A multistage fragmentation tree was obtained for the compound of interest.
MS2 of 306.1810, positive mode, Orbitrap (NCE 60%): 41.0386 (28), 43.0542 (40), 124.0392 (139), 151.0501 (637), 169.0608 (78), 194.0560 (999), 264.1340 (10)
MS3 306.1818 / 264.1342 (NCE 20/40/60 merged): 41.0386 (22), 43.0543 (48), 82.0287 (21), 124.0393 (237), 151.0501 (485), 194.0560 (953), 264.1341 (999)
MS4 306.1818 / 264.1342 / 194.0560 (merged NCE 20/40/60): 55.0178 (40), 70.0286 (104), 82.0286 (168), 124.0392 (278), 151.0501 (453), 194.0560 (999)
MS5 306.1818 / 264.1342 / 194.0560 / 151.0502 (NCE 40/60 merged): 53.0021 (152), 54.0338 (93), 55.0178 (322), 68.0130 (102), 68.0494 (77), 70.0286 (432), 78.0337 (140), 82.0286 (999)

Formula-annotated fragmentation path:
C16H24N3O3+, minus C3H6 gives C13H18N3O3+, minus C5H10 gives C8H8N3O3+, minus CHNO gives C7H7N2O2+
ADDUCT	[M+H]+
FORMULA	C16H23N3O3
SMILES	CCCOc1ccnc2c1c(=O)n(CCC(C)C)c(=O)n2C
